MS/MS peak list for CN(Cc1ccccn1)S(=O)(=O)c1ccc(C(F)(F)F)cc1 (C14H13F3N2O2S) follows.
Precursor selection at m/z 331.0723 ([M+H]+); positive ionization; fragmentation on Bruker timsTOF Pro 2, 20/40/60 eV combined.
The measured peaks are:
65.0387 (6), 92.0500 (64, C6H6N+), 93.0577 (51, C6H7N+), 121.0768 (9), 145.0262 (2, C7H4F3+), 331.0732 (100, C14H14F3N2O2S+)
Collision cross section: 170.6
